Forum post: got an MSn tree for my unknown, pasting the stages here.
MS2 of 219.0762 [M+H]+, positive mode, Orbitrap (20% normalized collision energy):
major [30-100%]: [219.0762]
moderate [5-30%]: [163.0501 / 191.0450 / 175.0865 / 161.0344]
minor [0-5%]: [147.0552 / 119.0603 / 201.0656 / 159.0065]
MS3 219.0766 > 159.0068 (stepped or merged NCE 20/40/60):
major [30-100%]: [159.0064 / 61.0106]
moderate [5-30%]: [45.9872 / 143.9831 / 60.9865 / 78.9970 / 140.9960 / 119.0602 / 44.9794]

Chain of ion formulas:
C11H11N2O3+ -(C2H8N2)-> C9H3O3+
Question: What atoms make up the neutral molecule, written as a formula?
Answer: C11H10N2O3
Question: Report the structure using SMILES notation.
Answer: C(=O)(O)c1ccc2[nH]c(=O)n(C3CC3)c2c1
